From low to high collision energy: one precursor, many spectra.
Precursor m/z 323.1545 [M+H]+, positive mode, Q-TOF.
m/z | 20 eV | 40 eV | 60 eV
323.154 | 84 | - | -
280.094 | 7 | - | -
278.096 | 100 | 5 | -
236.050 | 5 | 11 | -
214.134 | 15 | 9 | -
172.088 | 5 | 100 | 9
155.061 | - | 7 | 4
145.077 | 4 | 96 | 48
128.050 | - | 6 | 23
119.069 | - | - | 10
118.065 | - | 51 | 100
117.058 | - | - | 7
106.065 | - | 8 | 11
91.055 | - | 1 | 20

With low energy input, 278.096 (C13H16N3O2S+) is the prominent product ion; with high energy input, 118.065 (C8H8N+) is.
fragments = 278.096 C13H16N3O2S+; 236.050 C10H10N3O2S+; 118.065 C8H8N+; 106.065 C7H8N+; 91.055 C7H7+
formula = C15H22N4O2S
name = N-{2-[(dimethylamino)methyl]phenyl}-1-(propan-2-yl)-1H-imidazole-4-sulfonamide
smiles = CC(C)n1cnc(S(=O)(=O)Nc2ccccc2CN(C)C)c1
